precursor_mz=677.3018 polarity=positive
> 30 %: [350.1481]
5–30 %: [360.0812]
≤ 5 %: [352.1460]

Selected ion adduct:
[2M+Na]+
What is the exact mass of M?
327.1583
Write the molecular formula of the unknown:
C18H21N3O3
Major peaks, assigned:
350.1481 C18H21N3NaO3+
Instrument:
Bruker timsTOF Pro 2
Energy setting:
40 eV
Collision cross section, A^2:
263.6
